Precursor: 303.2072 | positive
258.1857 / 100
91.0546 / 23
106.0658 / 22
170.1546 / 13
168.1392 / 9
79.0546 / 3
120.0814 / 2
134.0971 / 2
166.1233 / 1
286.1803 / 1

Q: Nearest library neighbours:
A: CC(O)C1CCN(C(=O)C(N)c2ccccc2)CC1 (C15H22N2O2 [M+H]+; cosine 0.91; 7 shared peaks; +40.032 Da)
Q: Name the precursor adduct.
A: [M+H]+
Q: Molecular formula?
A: C18H26N2O2
Q: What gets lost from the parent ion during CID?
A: CH3NO (formamide (or NH3 + CO)) to 258.1857
Q: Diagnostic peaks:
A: 91.0546 = benzyl/tropylium
Q: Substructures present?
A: amide; primary amine; benzene ring; piperidine
Q: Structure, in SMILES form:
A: NC(C(=O)N1CCC(C2CCOCC2)CC1)c1ccccc1
Q: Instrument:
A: Bruker timsTOF Pro 2
Q: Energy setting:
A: 40 eV
Q: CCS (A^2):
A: 176.4
